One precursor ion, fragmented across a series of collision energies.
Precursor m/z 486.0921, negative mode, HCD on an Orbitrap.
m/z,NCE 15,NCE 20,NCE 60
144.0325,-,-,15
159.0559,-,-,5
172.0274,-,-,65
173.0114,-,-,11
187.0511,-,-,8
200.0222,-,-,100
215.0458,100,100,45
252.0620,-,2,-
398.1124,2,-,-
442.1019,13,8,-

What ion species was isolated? [M-H]-
Peak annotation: 442.1019 C22H15F3N3O4-
Which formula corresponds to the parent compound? C23H16F3N3O6
Translate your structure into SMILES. Cn1c(=O)oc2cc(-n3cc(C(=O)O)c(=O)n(C4CCc5c4cccc5C(F)(F)F)c3=O)ccc21
State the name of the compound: Fulacimstat
